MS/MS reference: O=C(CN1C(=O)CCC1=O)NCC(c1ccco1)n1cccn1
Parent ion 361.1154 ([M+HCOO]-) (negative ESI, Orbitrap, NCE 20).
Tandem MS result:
"Product m/z","int"
"44.998","100"
"67.030","3"
"137.035","3"
"155.045","42"
"315.109","92"
